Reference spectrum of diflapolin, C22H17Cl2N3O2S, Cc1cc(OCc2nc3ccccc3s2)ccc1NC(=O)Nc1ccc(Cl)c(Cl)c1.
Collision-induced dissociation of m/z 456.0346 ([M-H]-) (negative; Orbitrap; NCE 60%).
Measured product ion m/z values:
(121.0528;24.9), (123.9954;12.4) (C6H3ClN-), (134.0066;15.6) (C7H4NS-), (148.0222;42.2) (C8H6NS-), (159.9721;100.0) (C6H4Cl2N-)
